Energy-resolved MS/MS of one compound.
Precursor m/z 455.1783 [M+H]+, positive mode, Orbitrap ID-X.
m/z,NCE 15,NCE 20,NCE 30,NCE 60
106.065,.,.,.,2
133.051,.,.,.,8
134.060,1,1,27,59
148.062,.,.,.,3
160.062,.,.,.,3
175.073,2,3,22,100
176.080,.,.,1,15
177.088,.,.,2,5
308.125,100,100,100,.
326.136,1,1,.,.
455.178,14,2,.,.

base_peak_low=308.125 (C15H14N7O+); base_peak_high=175.073 (C7H7N6+)
formula	C20H22N8O5
smiles	CN(Cc1cnc2nc(N)nc(N)c2n1)c1ccc(C(=O)NC(CCC(=O)O)C(=O)O)cc1
name	methotrexate
